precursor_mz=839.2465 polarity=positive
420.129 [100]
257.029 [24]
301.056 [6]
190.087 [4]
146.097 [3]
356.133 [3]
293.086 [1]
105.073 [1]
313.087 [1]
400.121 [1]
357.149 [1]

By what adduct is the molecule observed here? [2M+H]+
State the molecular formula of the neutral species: C19H16F3N5O3
Exam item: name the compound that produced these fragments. 6-[4-(2-phenylmorpholine-4-carbonyl)-5-(trifluoromethyl)-1H-pyrazol-1-yl]-2,3-dihydropyridazin-3-one
Write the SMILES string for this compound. O=C(c1cnn(-c2ccc(=O)[nH]n2)c1C(F)(F)F)N1CCOC(c2ccccc2)C1
Instrument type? Bruker timsTOF Pro 2
Which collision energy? stepped 20/40/60 eV
Collision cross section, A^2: 273.0
